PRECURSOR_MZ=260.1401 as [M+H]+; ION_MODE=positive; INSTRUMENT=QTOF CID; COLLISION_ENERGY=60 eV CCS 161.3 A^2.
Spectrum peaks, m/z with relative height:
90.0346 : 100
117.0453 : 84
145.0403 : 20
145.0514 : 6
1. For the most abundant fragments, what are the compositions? 145.0403 C8H5N2O+; 117.0453 C7H5N2+; 90.0346 C6H4N+
2. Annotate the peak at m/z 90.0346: C6H4N+
3. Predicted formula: C14H17N3O2
4. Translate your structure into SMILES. CCC1(O)CCN(C(=O)c2ccc3[nH]ncc3c2)C1
5. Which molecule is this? 3-ethyl-1-(1H-indazole-5-carbonyl)pyrrolidin-3-ol
